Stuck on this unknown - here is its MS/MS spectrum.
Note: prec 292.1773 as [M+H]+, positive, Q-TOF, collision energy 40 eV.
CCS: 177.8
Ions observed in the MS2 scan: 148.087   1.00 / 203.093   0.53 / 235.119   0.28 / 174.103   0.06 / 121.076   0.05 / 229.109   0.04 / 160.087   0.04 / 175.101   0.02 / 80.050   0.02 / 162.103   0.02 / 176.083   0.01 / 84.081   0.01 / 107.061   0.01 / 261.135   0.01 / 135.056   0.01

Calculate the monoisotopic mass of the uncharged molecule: 291.1695
Which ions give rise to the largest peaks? 235.119 C11H15N4O2+, 203.093 C10H11N4O+, 148.087 C8H10N3+
What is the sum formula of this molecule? C14H21N5O2
Calc. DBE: 7
Which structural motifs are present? methoxy, tertiary amine, aniline nitrogen, carbamate, piperazine, pyrimidine
In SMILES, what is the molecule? COC(=O)N1CCc2nc(N3CCN(C)CC3)ncc2C1
